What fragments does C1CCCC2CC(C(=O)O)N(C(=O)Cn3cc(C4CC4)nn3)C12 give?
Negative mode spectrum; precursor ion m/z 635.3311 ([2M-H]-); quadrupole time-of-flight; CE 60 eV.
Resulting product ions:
ms2 = {108.056: (14, "C5H6N3-"), 109.041: 2, 148.052: (2, "C7H6N3O-"), 166.123: (4, "C10H16NO-"), 168.103: (100, "C9H14NO2-"), 217.134: 28, 245.166: 57, 273.172: (10, "C15H21N4O-"), 317.162: (87, "C16H21N4O3-")}
CCS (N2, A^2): 254.7
